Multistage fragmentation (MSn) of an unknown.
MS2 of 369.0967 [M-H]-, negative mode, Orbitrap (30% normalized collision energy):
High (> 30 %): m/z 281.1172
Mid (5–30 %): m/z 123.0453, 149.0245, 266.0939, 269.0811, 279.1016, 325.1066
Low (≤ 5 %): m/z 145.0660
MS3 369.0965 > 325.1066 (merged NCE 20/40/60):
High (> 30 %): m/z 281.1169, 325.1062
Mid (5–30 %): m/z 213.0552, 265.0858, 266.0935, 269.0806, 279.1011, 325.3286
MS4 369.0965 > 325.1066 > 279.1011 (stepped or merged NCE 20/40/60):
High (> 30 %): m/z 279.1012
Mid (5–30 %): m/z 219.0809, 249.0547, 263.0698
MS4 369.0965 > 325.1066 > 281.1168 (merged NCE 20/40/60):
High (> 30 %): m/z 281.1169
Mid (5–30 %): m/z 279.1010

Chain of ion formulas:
C20H17O7- -(CO2)-> C19H17O5- -(CH2O2)-> C18H15O3-
C20H17O7- -(CO2)-> C19H17O5- -(CO2)-> C18H17O3-
{"formula": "C20H18O7", "class": "Phenylpropanoids and polyketides > Depsides and depsidones", "smiles": "CC=C(C)c1c2c(c(C)c(O)c1C(=O)O)OC(=O)c1c(C)cc(O)cc1O2", "name": "aspergillusidone A"}
